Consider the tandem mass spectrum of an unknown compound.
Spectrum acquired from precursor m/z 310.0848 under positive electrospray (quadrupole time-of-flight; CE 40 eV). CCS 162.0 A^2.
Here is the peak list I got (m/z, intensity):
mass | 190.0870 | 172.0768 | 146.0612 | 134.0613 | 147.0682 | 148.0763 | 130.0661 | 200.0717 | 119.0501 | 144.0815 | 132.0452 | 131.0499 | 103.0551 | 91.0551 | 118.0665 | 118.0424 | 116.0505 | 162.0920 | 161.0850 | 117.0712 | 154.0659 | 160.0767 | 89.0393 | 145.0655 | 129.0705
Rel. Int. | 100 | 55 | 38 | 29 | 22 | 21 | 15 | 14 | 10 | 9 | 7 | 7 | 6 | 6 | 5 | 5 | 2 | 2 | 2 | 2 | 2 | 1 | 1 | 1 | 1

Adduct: [M+H]+
Formula: C15H16ClNO4
Smiles: C=C(Cl)COC(=O)C(C)(O)CN1Cc2ccccc2C1=O
